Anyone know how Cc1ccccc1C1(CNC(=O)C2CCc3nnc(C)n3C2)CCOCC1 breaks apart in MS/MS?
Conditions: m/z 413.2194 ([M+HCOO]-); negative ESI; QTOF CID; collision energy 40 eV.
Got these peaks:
high: [367.2155]
mid: [337.2043	193.1093	175.1127	145.1019	136.0875	108.0566]
low: [191.0937]
CCS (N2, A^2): 198.3
